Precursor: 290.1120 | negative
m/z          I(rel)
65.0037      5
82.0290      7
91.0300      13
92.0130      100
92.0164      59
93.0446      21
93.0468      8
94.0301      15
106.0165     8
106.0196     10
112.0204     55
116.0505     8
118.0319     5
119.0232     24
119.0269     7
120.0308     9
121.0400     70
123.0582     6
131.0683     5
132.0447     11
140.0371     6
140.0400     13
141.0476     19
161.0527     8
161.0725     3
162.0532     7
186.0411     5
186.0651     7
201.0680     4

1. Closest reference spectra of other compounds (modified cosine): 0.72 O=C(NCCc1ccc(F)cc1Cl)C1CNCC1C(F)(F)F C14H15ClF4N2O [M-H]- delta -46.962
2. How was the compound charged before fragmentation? [M-H]-
3. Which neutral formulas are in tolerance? C12H16F3N3O2 (-0.6 ppm), C15H18FN3S (-4.4 ppm), C9H17F4N3O3 (-4.6 ppm); 24 CHNOPSFCl formulas within 10 ppm
4. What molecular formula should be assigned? C12H16F3N3O2
5. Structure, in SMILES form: Cc1noc(C)c1CNC(=O)C1CNCC1C(F)(F)F
6. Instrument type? Bruker timsTOF Pro 2
7. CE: 40 eV
8. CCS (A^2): 160.9
